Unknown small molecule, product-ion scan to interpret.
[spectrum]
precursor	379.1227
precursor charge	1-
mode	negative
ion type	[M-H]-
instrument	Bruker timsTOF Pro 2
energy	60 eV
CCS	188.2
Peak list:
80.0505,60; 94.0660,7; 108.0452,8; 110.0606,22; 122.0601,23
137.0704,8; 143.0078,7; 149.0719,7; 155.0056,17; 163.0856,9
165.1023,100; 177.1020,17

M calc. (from [M-H]-): 379.1227 + 1.0073 = 380.1300 Da
Taking C19H22ClFN2O3 from the 131 candidates at 10 ppm (-0.8 ppm error, RDBE 9).
With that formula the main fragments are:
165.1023 C9H13N2O-, loss of C10H8ClFO2
155.0056 C8H5ClF-, loss of C11H16N2O3
122.0601 C7H8NO-, loss of C12H13ClFNO2
110.0606 C6H8NO-, loss of C13H13ClFNO2
80.0505 C5H6N-, loss of C14H15ClFNO3
Pieces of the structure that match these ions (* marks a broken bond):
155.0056 *CCc1ccc(Cl)c(F)c1
Identified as O1CCC2C1CC(C(=O)NC1CC1)N2C(=O)CCc1ccc(Cl)c(F)c1 (molecular formula C19H22ClFN2O3).
